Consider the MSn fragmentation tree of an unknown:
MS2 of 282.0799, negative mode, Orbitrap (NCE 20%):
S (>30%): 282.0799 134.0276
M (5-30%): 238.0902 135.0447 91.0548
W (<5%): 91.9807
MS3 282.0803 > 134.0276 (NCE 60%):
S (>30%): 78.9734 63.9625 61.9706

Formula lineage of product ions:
C13H16NO4S- -(C9H8O2)-> C4H8NO2S-
Precursor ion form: [M-H]-
State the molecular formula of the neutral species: C13H17NO4S
Assigned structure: c1(CCNS(=O)(=O)CC2CC2)cccc(C(=O)O)c1
